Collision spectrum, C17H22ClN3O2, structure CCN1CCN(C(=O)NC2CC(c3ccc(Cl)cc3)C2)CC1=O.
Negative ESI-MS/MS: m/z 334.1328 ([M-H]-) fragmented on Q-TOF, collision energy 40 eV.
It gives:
data:
  125.018: 7  # C7H6Cl-
  125.072: 100  # C6H9N2O-
  127.088: 82  # C6H11N2O-
  197.113: 13
Collision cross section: 190.2
